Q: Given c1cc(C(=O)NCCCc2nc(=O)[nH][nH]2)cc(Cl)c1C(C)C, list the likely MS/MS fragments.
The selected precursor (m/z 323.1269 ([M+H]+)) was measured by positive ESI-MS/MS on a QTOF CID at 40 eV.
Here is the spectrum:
115.055:45 117.071:52 125.016:148 126.067:20 153.047:69 166.019:42 181.042:999
Collision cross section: 185.9
